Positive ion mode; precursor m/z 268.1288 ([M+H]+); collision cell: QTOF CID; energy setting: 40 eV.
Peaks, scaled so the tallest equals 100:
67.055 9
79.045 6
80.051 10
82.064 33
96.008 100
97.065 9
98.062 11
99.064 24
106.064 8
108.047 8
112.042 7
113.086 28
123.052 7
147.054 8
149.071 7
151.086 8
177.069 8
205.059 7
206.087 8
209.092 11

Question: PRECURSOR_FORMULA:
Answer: C12H18N3O4+
Question: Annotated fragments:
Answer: 209.092 C10H13N2O3+, 151.086 C8H11N2O+, 98.062 C5H8NO+, 97.065 C6H9O+, 96.008 C4H2NO2+, 82.064 C5H8N+, 80.051 C5H6N+, 67.055 C5H7+
Question: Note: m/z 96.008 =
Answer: C4H2NO2+
Question: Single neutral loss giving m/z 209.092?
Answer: C2H5NO
Question: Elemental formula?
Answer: C12H17N3O4
Question: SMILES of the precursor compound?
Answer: CNC(=O)C1(COC)CCCN1C(=O)c1ccon1
Question: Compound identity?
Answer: 2-(methoxymethyl)-N-methyl-1-(1,2-oxazole-3-carbonyl)pyrrolidine-2-carboxamide
